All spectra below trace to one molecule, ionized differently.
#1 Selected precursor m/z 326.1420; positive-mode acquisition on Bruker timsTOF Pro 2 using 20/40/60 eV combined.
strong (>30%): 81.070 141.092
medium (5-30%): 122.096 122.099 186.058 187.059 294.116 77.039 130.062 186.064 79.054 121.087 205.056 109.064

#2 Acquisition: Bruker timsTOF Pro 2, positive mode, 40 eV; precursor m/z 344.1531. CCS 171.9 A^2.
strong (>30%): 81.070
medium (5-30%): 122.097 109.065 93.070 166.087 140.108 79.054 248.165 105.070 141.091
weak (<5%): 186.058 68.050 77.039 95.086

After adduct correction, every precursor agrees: 343.1453 from 326.1420 as [M+H-H2O]+; 343.1458 from 344.1531 as [M+H]+.
1. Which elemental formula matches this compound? C16H25NO5S
2. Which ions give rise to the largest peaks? from the [M+H]+ precursor, 140.108 C8H14NO+; 122.097 C8H12N+; 109.065 C7H9O+; 93.070 C7H9+; 81.070 C6H9+
3. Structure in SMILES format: COC(=O)C1CCCCC1S(=O)(=O)N1CC2CC3CC2C1C3O
